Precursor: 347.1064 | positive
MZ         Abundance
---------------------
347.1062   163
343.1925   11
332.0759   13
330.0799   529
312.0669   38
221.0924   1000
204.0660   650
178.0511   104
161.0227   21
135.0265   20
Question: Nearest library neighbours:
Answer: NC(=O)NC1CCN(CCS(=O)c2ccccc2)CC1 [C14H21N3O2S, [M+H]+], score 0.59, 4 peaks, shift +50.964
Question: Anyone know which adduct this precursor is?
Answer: [M+H]+
Question: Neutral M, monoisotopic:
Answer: 346.0987
Question: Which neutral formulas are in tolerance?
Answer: C17H18N2O4S (+1.1 ppm), C18H19FN2S2 (+5.1 ppm), C13H20ClN4O3P (+8.6 ppm); 93 CHNOPSFCl formulas within 10 ppm
Question: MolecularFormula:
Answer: C17H18N2O4S
Question: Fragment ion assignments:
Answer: 330.0799 C17H16NO4S+; 312.0669 C17H14NO3S+; 221.0924 C11H13N2O3+; 204.0660 C11H10NO3+; 178.0511 C9H8NO3+
Question: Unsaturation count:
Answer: 10
Question: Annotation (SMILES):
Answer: NC(=O)c1cccc(OCC(=O)NCCS(=O)c2ccccc2)c1
Question: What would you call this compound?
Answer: 3-({[2-(benzenesulfinyl)ethyl]carbamoyl}methoxy)benzamide
Question: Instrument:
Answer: Bruker timsTOF Pro 2
Question: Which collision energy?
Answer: 20 eV
Question: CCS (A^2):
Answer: 173.8
